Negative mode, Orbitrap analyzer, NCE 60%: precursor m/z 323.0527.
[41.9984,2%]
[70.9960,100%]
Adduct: [M-H]-
Candidate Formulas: C14H16N2O3S2 (-0.8 ppm), C7H19ClFN4O3PS (+3.6 ppm), C11H17FN2O4S2 (-4.3 ppm); 47 CHNOPSFCl formulas within 5 ppm
Formula: C14H16N2O3S2
Groups: carboxylic acid; amide; thiophene; thiazole
Smiles: CCc1sc(C(=O)NCc2nc(C)c(C(=O)O)s2)cc1C
